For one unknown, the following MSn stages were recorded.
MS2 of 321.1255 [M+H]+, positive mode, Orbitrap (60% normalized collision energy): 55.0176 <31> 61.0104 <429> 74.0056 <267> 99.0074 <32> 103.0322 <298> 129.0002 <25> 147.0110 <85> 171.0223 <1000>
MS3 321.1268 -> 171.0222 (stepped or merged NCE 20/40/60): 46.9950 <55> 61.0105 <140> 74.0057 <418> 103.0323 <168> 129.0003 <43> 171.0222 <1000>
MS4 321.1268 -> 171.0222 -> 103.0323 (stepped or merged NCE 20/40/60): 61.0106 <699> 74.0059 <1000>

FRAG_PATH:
C16H21N2O3S+ -(C10H14O)-> C6H7N2O2S+
- What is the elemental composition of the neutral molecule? C16H20N2O3S
- Please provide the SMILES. CCCOc1ccc(Cc2c(O)nc(SC)[nH]c2=O)cc1C
